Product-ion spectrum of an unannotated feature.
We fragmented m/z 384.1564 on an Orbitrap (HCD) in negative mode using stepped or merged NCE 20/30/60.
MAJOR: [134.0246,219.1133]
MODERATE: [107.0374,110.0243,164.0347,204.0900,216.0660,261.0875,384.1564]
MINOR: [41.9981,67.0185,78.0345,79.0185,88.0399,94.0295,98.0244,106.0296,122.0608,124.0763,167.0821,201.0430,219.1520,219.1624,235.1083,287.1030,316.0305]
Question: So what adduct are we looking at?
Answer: [M-H]-
Question: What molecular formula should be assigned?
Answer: C20H23N3O5
Question: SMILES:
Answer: COc1ccc(NC(=O)C2CCCN2C(=O)C(C)NC(=O)c2ccco2)cc1
